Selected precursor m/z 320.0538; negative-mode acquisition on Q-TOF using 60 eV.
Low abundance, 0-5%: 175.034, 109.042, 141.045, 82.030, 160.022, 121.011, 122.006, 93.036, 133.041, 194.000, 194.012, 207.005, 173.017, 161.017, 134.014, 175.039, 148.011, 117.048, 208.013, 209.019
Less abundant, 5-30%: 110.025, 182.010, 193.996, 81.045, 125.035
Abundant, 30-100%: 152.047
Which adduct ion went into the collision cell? [M-H]-. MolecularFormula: C14H15N3O2S2. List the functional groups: amide, lactam, thiophene, thiazole. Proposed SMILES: Cc1ccc(-c2nc(NC(=O)C3CCC(=O)N3)sc2C)s1.
